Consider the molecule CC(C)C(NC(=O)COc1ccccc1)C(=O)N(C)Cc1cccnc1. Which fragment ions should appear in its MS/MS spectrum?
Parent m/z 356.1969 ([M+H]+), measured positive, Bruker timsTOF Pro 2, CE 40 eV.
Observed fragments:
<pre>
- [77.039, 0.22] (C6H5+)
- [84.081, 0.59] (C5H10N+)
- [92.050, 0.42] (C6H6N+)
- [94.066, 0.72] (C6H8N+)
- [107.050, 1.00] (C7H7O+)
- [123.092, 0.61] (C7H11N2+)
- [178.123, 0.18] (C11H16NO+)
- [206.118, 0.60] (C12H16NO2+)
</pre>
CCS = 178.1
